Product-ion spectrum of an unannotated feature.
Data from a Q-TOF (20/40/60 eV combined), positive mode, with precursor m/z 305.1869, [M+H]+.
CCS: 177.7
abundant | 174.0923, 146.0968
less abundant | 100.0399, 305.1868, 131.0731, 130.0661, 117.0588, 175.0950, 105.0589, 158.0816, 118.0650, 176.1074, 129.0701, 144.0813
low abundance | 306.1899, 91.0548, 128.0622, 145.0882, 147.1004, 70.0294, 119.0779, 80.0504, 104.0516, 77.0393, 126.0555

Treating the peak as [M+H]+ leaves a neutral of 305.1869 - 1.0073 = 304.1796 Da.
Filtering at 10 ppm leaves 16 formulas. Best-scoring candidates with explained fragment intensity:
C17H24N2O3 +3.1 ppm, 88%
C15H21FN6 -5.1 ppm, 76%
C10H21FN8O2 +8.1 ppm, 75%
With C17H24N2O3, the peak at m/z 100.0399 becomes C4H6NO2+; with C15H21FN6 it stays unassigned.
Most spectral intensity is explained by C17H24N2O3; it sits at +3.1 ppm with RDBE 7.
Observed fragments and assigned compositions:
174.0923 C11H12NO+, loss of C6H13NO2
146.0968 C10H12N+, loss of C7H13NO3
131.0731 C9H9N+, loss of C8H16NO3
130.0661 C9H8N+, loss of C8H17NO3
117.0588 C8H7N+, loss of C9H18NO3
105.0589 C7H7N+, loss of C10H18NO3
100.0399 C4H6NO2+, loss of C13H19NO
Bond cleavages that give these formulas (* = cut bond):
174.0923 *C(=O)c1cc(C2CC2)[nH]c1C1CC1
146.0968 *c1cc(C2CC2)[nH]c1C1CC1
Answer: 2,5-dicyclopropyl-3-[(3R,4S)-3,4-dimethoxypyrrolidine-1-carbonyl]-1H-pyrrole; C17H24N2O3; COC1CN(C(=O)c2cc(C3CC3)[nH]c2C2CC2)CC1OC
